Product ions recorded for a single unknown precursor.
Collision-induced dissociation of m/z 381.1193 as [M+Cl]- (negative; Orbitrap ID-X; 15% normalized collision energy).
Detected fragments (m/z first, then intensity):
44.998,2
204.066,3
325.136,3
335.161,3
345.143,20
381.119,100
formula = C16H21F3N2O3
smiles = C(C)(C)C(NC(=O)NC1c2ccccc2OCC1CO)C(F)(F)F
